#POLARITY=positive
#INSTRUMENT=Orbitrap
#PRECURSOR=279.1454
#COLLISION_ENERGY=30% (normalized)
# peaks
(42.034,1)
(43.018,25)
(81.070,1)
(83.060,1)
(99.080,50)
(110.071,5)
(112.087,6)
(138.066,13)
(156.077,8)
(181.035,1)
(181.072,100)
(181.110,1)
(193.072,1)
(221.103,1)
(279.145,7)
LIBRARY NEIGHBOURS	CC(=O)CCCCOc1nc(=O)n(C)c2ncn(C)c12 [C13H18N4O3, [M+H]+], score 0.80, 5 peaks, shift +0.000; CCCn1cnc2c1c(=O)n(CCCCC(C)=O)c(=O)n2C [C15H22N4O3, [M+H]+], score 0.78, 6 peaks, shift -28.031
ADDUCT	[M+H]+
FORMULA	C13H18N4O3
PRECURSOR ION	C13H19N4O3+
CLASS	Imidazopyrimidines / Purines and purine derivatives
NAME	pentoxifylline
SMILES	C(CCn1c(=O)c2c(ncn2C)n(C)c1=O)CC(C)=O
